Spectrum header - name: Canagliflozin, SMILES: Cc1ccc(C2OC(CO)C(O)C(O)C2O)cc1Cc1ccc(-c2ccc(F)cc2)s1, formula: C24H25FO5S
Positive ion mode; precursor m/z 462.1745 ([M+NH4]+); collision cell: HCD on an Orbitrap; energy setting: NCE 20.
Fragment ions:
MAJOR, >30% | 147.080 [C10H11O+]; 191.033 [C11H8FS+]; 249.113; 267.124 [C14H19O5+]
MODERATE, 5-30% | 103.039 [C4H7O3+]; 171.081 [C12H11O+]; 231.102; 262.144; 325.108; 349.108
MINOR, <5% | 119.085 [C9H11+]
